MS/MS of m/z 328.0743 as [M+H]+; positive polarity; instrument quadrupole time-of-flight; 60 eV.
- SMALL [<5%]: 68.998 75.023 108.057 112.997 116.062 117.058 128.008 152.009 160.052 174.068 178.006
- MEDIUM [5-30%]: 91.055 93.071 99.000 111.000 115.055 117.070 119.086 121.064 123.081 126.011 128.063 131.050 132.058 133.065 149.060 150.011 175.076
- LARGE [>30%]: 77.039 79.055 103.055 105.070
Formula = C18H14ClNO3
Smiles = Cc1ccc2c(=O)cc(C(=O)Nc3ccc(Cl)cc3)oc2c1C
